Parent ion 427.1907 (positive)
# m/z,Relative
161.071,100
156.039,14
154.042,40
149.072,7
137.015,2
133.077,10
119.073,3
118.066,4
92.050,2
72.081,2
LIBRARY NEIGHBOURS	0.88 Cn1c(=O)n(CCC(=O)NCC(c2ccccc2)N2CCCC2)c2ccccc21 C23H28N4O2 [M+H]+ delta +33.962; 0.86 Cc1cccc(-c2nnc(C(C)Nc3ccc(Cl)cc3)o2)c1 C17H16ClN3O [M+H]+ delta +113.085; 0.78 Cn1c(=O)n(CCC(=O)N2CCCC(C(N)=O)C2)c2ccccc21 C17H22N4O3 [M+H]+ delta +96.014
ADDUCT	[M+H]+
FORMULA	C23H27ClN4O2
PRECURSOR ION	C23H28ClN4O2+
FRAGMENTS	161.071 C9H9N2O+; 154.042 C8H9ClN+; 149.072 C8H9N2O+; 133.077 C8H9N2+; 118.066 C8H8N+
RDBE	12
SMILES	c1ccc(C(CNC(=O)CCn2c(=O)n(C)c3ccccc32)N2CCCC2)c(Cl)c1
INSTRUMENT	Bruker timsTOF Pro 2
COLLISION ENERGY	60 eV
CCS	195.6
